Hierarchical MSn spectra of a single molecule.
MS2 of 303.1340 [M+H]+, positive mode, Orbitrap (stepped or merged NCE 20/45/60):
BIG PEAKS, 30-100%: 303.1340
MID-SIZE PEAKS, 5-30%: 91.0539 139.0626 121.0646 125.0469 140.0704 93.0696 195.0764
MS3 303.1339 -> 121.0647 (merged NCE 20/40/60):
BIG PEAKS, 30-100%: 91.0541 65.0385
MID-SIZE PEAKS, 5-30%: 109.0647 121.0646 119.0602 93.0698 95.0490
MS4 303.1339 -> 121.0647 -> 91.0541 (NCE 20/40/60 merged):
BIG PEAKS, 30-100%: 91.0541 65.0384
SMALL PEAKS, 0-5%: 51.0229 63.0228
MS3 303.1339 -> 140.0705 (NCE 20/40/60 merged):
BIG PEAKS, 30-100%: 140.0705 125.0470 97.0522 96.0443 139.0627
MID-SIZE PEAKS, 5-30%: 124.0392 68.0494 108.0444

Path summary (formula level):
C16H19N2O4+ -(C8H10N2O3)-> C8H9O+ -(CH2O)-> C7H7+
C16H19N2O4+ -(C9H9NO2)-> C7H10NO2+
Question: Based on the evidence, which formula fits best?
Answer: C16H18N2O4
Question: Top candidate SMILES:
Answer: COc1ccccc1CNC(=O)c1cc(=O)c(OC)cn1C
